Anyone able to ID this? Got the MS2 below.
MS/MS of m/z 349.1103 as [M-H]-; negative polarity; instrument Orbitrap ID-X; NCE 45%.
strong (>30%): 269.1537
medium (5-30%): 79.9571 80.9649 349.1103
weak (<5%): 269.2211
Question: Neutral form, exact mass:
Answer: 350.1188
Question: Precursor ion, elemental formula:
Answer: C18H21O5S-
Question: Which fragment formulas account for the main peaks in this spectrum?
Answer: 269.1537 C18H21O2-; 80.9649 HO3S-; 79.9571 O3S-
Question: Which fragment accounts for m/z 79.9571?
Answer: O3S-
Question: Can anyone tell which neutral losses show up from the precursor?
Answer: O3S (sulfur trioxide) to 269.1537
Question: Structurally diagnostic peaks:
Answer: 79.9571 = SO3 radical anion
Question: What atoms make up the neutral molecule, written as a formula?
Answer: C18H22O5S
Question: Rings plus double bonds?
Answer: 8
Question: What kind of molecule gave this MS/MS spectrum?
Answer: Steroids and steroid derivatives / Sulfated steroids
Question: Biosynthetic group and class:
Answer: Terpenoids; Steroids
Question: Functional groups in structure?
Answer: ketone, sulfate ester, benzene ring, steroid-type tetracycle
Question: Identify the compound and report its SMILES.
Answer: S(=O)(=O)(O)Oc1ccc2c(c1)CCC1C2CCC2(C)C(=O)CCC12
Question: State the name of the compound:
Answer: Estrone sulfate
